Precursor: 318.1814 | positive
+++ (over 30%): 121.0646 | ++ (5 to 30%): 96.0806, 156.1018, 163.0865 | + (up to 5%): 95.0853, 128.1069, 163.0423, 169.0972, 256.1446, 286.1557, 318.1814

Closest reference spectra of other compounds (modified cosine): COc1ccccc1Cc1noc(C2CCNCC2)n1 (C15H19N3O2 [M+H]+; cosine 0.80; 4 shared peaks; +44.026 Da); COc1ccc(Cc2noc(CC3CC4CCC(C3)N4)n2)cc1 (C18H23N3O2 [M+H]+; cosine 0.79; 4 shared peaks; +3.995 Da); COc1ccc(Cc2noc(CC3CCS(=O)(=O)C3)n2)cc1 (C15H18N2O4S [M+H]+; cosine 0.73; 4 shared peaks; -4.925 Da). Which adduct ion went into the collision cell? [M+H]+. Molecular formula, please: C17H23N3O3. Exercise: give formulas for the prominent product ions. 286.1557 C16H20N3O2+, 163.0865 C9H11N2O+, 121.0646 C8H9O+, 96.0806 C6H10N+, 95.0853 C7H11+. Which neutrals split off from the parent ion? CH4O (methanol) to 286.1557. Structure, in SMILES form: COCC1(c2nc(Cc3ccc(OC)cc3)no2)CCNCC1. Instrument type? Orbitrap ID-X. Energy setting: NCE 30%.
